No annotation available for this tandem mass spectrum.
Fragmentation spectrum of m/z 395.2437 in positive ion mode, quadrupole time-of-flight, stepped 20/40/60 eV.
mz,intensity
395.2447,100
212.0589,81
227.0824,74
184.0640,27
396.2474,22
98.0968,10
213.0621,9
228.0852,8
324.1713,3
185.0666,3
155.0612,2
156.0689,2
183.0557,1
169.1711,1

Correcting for [M+H]+, the parent compound comes out at 395.2437 - 1.0073 = 394.2364 Da.
Against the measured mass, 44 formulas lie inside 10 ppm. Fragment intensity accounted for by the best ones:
C20H34ClF3N2 +0.4 ppm, 69%
C18H31ClN8 +1.0 ppm, 48%
C23H30N4O2 -1.1 ppm, 83%
C15H32ClFN8O -1.9 ppm, 36%
Peak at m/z 184.0640: consistent with C11H8N2O+ from C23H30N4O2, impossible for C20H34ClF3N2.
The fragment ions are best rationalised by C23H30N4O2 (delta -1.1 ppm, RDBE 11).
Formulas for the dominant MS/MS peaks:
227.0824 C13H11N2O2+, loss of C10H20N2
212.0589 C12H8N2O2+, loss of C11H23N2
184.0640 C11H8N2O+, loss of C12H23N2O
98.0968 C6H12N+, loss of C17H19N3O2
The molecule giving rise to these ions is COc1ccccc1Nc1ncccc1C(=O)N1CCCC(N2CCCC2)CC1 (C23H30N4O2).
